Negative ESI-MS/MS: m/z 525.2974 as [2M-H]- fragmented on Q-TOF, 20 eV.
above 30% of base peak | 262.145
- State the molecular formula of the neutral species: C15H21NO3
